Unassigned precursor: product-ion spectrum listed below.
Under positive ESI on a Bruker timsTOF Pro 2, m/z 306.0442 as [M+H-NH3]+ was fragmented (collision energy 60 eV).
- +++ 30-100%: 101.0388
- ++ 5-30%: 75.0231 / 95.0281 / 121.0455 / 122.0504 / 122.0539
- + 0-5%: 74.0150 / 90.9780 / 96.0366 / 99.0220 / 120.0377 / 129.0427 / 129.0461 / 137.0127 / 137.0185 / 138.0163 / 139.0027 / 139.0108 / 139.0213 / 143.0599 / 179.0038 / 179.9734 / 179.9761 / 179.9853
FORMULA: C14H12ClFN4O2
SMILES: c1(F)ccc(CCNC(=O)c2nccnc2C(N)=O)c(Cl)c1
